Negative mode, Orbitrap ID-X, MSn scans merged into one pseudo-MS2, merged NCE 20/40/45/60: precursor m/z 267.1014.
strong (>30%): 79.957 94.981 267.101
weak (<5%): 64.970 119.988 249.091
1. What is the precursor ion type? [M-H]-
2. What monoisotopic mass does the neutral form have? 268.1093
3. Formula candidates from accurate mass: C11H17N4O2P (-0.9 ppm), C9H20N2O5S (-2.3 ppm), C15H15F3O (+4.4 ppm), C17H16O3 (-4.7 ppm); 13 CHNOPSFCl formulas within 5 ppm
4. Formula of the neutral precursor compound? C9H20N2O5S
5. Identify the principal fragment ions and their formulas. 249.091 C9H17N2O4S-, 94.981 CH3O3S-, 79.957 O3S-
6. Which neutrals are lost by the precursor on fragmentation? H2O (water) to 249.091
7. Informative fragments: 79.957 = SO3 radical anion
8. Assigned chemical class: Diazinanes / Piperazines
9. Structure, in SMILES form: O=S(=O)(O)CC(O)CN1CCN(CCO)CC1
10. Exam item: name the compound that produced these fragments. HEPPSO
